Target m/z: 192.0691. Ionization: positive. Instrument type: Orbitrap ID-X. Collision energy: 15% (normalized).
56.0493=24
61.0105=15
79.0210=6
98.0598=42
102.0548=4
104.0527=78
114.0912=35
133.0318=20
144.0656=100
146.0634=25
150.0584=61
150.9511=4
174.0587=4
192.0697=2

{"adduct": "[M+H]+", "candidate_formulas": "C5H7F2N5O (-0.2 ppm), C7H13NO3S (+1.1 ppm), C7H11ClFN3 (-3.8 ppm)", "formula": "C7H13NO3S", "neutral_losses": "C2H2O (ketene) to 150.0584, CH4S (methanethiol) to 144.0656", "rdbe": "2", "class": "Carboxylic acids and derivatives / Amino acids, peptides, and analogues", "name": "N-Acetyl-L-methionine", "smiles": "CSCCC(NC(C)=O)C(=O)O"}
